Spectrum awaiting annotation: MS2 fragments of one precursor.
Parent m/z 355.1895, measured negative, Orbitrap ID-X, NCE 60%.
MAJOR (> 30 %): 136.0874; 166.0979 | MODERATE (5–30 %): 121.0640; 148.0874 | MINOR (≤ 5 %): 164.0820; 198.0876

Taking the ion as [M+Cl]-, the neutral mass is 355.1895 - 34.9694 = 320.2201 Da.
Got 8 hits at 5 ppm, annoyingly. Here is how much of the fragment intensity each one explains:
C12H29ClN8 -0.8 ppm, 35%
C17H28N4O2 -3.5 ppm, 100%
C15H27F3N4 +4.1 ppm, 35%
C13H24N10 +4.9 ppm, 99%
C17H28N4O2 explains the most fragment signal, so it is taken as the formula (-3.5 ppm, 6 rings plus double bonds).
The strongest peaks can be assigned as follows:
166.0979 C8H12N3O-, loss of C9H16ClNO
148.0874 C8H10N3-, loss of C9H18ClNO2
136.0874 C7H10N3-, loss of C10H18ClNO2
121.0640 C6H7N3-, loss of C11H21ClNO2
Spectrum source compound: O=C(Cc1nc(C2CCOCC2)n[nH]1)NCCCC1CCCC1, C17H28N4O2.
